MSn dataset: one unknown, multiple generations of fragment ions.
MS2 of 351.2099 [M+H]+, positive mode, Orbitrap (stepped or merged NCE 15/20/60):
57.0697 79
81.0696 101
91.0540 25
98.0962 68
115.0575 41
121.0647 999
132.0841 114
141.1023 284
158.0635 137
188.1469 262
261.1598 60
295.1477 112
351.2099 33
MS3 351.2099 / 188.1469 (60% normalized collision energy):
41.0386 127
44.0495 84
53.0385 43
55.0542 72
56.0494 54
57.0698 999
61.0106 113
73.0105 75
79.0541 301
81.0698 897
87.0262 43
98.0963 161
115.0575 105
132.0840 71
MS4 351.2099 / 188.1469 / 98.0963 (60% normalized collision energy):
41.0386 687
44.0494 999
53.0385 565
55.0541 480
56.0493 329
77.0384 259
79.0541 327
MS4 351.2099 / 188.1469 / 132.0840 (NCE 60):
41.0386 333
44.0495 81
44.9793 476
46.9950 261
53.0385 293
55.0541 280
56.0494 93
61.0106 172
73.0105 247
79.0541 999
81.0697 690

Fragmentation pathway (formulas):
C19H31N2O2S+, minus C9H9NO2 gives C10H22NS+, minus C4H10S gives C6H12N+
C19H31N2O2S+, minus C9H9NO2 gives C10H22NS+, minus C4H8 gives C6H14NS+
formula	C19H30N2O2S
smiles	COc1ccc(CNC(=O)N2CCCCC2CSC(C)(C)C)cc1
